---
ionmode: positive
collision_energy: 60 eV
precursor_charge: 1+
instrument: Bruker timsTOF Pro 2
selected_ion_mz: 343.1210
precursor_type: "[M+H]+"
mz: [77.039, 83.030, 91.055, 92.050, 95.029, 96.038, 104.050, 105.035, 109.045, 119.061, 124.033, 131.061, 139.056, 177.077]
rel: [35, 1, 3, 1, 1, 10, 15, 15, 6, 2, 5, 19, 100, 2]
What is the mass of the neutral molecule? 342.1128. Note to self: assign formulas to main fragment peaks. 139.056 C8H8FO+; 109.045 C7H6F+; 96.038 C6H5F+; 77.039 C6H5+. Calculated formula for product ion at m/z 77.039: C6H5+. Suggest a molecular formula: C17H15FN4O3. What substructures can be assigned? ester; methoxy; benzene ring; aryl fluoride. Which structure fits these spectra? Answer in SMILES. COc1ccc(CC(=O)OCc2nnnn2-c2ccccc2)cc1F. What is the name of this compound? (1-phenyl-1H-1,2,3,4-tetrazol-5-yl)methyl 2-(3-fluoro-4-methoxyphenyl)acetate.
